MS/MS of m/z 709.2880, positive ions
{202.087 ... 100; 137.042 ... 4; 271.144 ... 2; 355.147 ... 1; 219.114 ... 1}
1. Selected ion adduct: [2M+H]+
2. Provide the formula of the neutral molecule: C20H22N2O2S
3. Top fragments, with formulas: 202.087 C12H12NO2+; 137.042 C8H9S+
4. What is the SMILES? O=C1CCCN1Cc1ccc(C(=O)N2CCCC2c2cccs2)cc1
5. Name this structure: 1-({4-[2-(thiophen-2-yl)pyrrolidine-1-carbonyl]phenyl}methyl)pyrrolidin-2-one
6. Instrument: Bruker timsTOF Pro 2
7. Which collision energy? 60 eV
8. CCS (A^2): 255.4
